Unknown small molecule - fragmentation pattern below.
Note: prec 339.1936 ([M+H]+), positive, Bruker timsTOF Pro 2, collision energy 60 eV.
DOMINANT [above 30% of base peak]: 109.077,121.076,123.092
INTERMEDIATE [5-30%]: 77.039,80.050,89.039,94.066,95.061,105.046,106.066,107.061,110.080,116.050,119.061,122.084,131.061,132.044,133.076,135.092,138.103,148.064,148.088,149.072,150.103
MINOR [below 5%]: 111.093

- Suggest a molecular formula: C18H22N6O
- Structure, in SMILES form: Cc1c(C2CNCC2c2nc(-c3ccc(CN)cc3)no2)cnn1C
